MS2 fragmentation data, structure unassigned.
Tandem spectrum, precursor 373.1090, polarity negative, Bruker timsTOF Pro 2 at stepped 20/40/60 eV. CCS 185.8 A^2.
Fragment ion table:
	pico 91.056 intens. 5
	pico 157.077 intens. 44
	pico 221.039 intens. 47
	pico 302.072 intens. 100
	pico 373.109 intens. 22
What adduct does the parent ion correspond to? [M-H]-. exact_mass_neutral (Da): 374.1161. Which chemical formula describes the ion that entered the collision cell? C16H17N6O3S-. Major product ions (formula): 302.072 C13H12N5O2S-; 221.039 C10H9N2O2S-; 157.077 C10H9N2-; 91.056 C7H7-. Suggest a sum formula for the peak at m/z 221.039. C10H9N2O2S-. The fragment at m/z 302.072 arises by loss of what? C3H5NO. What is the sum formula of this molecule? C16H18N6O3S. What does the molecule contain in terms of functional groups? amide; aniline nitrogen; sulfonamide; benzene ring; pyrazole. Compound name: 3-[3-(1-benzyl-1H-pyrazole-4-sulfonamido)-1H-pyrazol-1-yl]propanamide. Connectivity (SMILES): NC(=O)CCn1ccc(NS(=O)(=O)c2cnn(Cc3ccccc3)c2)n1.
